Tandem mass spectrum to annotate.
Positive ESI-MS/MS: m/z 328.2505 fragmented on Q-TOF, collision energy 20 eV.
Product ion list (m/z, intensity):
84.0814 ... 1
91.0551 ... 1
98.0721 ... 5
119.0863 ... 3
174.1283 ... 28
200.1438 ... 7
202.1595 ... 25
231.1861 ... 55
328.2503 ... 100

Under [M+H]+, neutral M equals 328.2505 - 1.0073 = 327.2432 Da.
Got 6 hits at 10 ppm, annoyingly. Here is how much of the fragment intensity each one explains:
C16H30FN5O -0.7 ppm, 0%
C18H34ClN3 -2.8 ppm, 0%
C19H29N5 +2.8 ppm, 92%
C18H33NO4 +6.9 ppm, 0%
C16H33N5S -7.5 ppm, 0%
Best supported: C19H29N5, mass error +2.8 ppm, RDBE 8.
Top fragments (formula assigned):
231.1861 C15H23N2+, loss of C4H7N3
202.1595 C14H20N+, loss of C5H10N4
200.1438 C14H18N+, loss of C5H12N4
174.1283 C12H16N+, loss of C7H14N4
98.0721 C4H8N3+, loss of C15H22N2
Pieces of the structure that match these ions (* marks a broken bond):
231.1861 *CNC1CCN(C(C)Cc2ccccc2)CC1
202.1595 *C1CCN(C(C)Cc2ccccc2)CC1
200.1438 *C1CCN(C(C)Cc2ccccc2)CC1
98.0721 *c1nncn1CC
Result: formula C19H29N5, SMILES CCn1cnnc1CNC1CCN(C(C)Cc2ccccc2)CC1
Mirror-image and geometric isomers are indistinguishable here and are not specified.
